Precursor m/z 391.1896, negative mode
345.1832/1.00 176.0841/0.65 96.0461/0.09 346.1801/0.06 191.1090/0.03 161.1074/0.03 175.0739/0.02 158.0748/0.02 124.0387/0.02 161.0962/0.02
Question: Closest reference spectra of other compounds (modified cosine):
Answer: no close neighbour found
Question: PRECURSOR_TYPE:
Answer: [M+HCOO]-
Question: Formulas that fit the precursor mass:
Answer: C12H23F5N6 (+2.8 ppm), C16H27FN2O5 (+2.9 ppm), C14H29F3N2O2S (+3.5 ppm), C19H26N2O4 (+6.2 ppm), C16H30ClF3O2 (+8.0 ppm); 39 CHNOPSFCl formulas within 10 ppm
Question: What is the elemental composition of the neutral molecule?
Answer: C19H26N2O4
Question: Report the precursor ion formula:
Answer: C20H27N2O6-
Question: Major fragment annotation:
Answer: 345.1832 C19H25N2O4-, 176.0841 C11H12O2-, 96.0461 C5H6NO-
Question: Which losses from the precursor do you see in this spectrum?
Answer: CH2O2 (formic acid from the adduct) to 345.1832
Question: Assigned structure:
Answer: N1CC(C(=O)NCC2(c3ccc(OC)cc3)CCOCC2)CCC1=O
Question: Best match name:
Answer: N-{[4-(4-methoxyphenyl)oxan-4-yl]methyl}-6-oxopiperidine-3-carboxamide
Question: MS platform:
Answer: Bruker timsTOF Pro 2
Question: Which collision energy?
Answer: 40 eV
Question: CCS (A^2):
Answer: 191.1
